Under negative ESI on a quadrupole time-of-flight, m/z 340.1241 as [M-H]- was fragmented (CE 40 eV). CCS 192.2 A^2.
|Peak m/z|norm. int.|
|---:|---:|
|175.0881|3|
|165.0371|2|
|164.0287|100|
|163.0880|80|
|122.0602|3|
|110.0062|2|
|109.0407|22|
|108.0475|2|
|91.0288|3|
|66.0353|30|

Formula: C17H19N5OS
Smiles: Cc1cc2c(N3CCC(NC(=O)c4ccc[nH]4)CC3)ncnc2s1
